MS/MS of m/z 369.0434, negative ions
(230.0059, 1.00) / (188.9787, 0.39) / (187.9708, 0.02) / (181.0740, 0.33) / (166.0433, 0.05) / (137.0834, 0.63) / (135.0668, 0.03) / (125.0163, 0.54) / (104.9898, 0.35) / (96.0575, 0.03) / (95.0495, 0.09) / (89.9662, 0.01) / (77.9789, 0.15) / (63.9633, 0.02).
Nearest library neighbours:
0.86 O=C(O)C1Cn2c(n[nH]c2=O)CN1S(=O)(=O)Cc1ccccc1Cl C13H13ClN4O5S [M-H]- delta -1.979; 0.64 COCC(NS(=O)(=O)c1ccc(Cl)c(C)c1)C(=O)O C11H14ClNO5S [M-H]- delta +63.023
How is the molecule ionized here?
[M-H]-
Neutral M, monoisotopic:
370.0503
Formulas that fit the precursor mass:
C14H15ClN4O4S (+1.1 ppm), C17H14ClF3N2S (-3.1 ppm), C12H17ClF5O3P (-4.7 ppm); 178 CHNOPSFCl formulas within 10 ppm
What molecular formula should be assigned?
C14H15ClN4O4S
Give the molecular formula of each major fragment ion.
230.0059 C9H9ClNO2S-, 188.9787 C7H6ClO2S-, 181.0740 C7H9N4O2-, 137.0834 C6H9N4-, 125.0163 C7H6Cl-
Structure, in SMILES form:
Cc1nnc2n1CC(C(=O)O)N(S(=O)(=O)Cc1ccc(Cl)cc1)C2
Which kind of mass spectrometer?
Bruker timsTOF Pro 2
Which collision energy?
40 eV
CCS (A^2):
180.4
